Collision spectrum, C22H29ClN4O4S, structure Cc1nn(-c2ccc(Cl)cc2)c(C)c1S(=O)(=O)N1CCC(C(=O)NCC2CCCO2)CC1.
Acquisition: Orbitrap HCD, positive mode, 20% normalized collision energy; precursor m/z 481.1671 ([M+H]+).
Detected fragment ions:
strong (>30%): 481.167 [C22H30ClN4O4S+] 275.107 195.149 [C11H19N2O+]
medium (5-30%): 380.083 [C17H19ClN3O3S+] 352.088 [C16H19ClN3O2S+] 269.015 207.069 102.091 [C5H12NO+] 85.065 [C5H9O+]
weak (<5%): 152.107 [C9H14NO+]
